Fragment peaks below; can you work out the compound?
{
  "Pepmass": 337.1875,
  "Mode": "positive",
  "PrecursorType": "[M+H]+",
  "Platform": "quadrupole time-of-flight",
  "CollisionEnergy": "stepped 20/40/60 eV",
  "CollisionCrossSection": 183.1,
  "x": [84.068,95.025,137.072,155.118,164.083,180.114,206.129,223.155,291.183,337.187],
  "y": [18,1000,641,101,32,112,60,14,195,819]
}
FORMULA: C16H24N4O4
GROUPS: carboxylic acid; amide; tertiary amine; piperazine; pyrazole
NAME: 3-{4-[1-(propan-2-yl)-1H-pyrazole-3-carbonyl]piperazin-1-yl}oxolane-3-carboxylic acid
SMILES: N1(C2(C(=O)O)CCOC2)CCN(C(=O)c2ccn(C(C)C)n2)CC1
